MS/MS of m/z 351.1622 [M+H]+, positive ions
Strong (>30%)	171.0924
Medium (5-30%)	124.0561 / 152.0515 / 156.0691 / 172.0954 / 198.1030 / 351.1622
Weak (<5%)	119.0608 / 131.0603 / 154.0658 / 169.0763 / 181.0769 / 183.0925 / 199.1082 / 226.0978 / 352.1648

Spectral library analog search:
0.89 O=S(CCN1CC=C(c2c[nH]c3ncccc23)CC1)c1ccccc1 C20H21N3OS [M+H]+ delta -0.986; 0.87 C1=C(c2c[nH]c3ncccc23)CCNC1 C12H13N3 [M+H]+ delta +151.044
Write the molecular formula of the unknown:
C20H19FN4O
Structure, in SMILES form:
CN(C(=O)N1CC=C(c2c[nH]c3ncccc23)CC1)c1ccc(F)cc1
Identity:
N-(4-fluorophenyl)-N-methyl-4-{1H-pyrrolo[2,3-b]pyridin-3-yl}-1,2,3,6-tetrahydropyridine-1-carboxamide
Instrument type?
Bruker timsTOF Pro 2
CE:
40 eV
CCS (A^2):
192.1
